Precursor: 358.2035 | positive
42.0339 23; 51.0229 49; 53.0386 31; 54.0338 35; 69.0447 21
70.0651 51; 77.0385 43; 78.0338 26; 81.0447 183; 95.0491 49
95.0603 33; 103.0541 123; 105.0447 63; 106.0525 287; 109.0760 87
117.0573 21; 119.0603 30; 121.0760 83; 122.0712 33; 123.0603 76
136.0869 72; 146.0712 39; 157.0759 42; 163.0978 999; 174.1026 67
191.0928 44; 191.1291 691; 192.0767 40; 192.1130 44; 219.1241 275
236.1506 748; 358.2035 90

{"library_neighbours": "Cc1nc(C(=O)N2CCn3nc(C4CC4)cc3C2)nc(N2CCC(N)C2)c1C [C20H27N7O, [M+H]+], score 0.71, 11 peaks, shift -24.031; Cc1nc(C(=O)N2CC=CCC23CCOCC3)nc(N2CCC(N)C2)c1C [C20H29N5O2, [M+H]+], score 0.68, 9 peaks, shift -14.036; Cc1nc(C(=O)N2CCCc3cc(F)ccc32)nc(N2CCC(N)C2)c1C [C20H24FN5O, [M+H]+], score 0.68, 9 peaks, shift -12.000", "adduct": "[M+H]+", "candidate_formulas": "C19H32FNS2 (+0.6 ppm), C19H24FN5O (-0.7 ppm), C16H33F2NOS2 (-2.6 ppm), C14H24F5N5 (+2.9 ppm), C16H30F3NO2S (+3.6 ppm); 19 CHNOPSFCl formulas within 5 ppm", "formula": "C19H24FN5O", "smiles": "Cc1nc(C(N)=O)nc(N2CCC(NC(C)c3ccccc3F)C2)c1C", "instrument": "Orbitrap ID-X, MSn scans merged into one pseudo-MS2", "collision_energy": "NCE 20/30/40/60 merged"}
